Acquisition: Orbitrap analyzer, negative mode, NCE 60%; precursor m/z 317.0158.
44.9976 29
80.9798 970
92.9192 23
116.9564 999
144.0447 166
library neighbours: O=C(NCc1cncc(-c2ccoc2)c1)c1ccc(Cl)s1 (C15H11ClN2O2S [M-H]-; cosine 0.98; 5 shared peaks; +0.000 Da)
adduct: [M-H]-
neutral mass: 318.0230
formula: C15H11ClN2O2S
precursor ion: C15H10ClN2O2S-
fragments: 80.9798 C4HS-
groups: amide, pyridine, furan, thiophene, aryl chloride
smiles: O=C(NCc1ccnc(-c2ccco2)c1)c1ccc(Cl)s1
